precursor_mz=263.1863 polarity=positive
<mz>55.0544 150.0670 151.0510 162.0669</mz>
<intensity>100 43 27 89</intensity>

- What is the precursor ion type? [M+H]+
- Formula: C14H22N4O
- Proposed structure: CNC(=O)Nc1cnc(N2CCCCC2C)c(C)c1
- Instrument: Orbitrap ID-X
- Energy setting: 60% (normalized)
